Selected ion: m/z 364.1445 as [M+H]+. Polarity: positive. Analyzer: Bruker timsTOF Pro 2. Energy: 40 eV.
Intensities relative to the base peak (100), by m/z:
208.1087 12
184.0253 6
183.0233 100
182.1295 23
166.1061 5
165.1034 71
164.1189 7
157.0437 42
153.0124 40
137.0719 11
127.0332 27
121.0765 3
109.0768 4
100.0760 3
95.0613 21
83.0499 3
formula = C16H21N5O3S
smiles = Cn1cc(C2OCCCC2NC(=O)Nc2nc3c(s2)COCC3)cn1
